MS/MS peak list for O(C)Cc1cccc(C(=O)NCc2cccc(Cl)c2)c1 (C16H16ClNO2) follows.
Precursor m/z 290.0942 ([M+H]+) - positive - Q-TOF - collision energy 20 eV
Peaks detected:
| m/z | rel. int. | ion |
|---|---|---|
| 91.0548 | 4 | C7H7+ |
| 119.0497 | 21 | C8H7O+ |
| 125.0157 | 100 | C7H6Cl+ |
| 134.0606 | 20 | C8H8NO+ |
| 148.0762 | 5 | C9H10NO+ |
| 149.0603 | 28 | C9H9O2+ |
| 229.0417 | 4 | C14H10ClO+ |
| 258.0684 | 10 | C15H13ClNO+ |
| 290.0945 | 96 | C16H17ClNO2+ |
Collision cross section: 173.5
